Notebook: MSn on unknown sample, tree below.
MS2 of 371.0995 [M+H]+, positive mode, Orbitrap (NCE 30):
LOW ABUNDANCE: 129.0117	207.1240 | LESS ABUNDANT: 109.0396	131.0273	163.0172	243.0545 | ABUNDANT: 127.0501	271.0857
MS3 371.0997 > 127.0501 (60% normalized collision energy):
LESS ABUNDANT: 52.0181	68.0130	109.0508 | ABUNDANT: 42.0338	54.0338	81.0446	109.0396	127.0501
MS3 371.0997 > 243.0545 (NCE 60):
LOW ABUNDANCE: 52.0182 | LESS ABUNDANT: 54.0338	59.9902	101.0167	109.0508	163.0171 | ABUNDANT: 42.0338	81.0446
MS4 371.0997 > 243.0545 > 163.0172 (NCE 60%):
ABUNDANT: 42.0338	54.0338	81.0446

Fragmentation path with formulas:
C12H18F3N4O4S+ -(C4H7F3O)-> C8H11N4O3S+
Which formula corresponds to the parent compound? C12H17F3N4O4S
In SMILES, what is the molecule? c1c(S(=O)(=O)N2CCCN(C(=O)OCC(F)(F)F)CC2)ncn1C
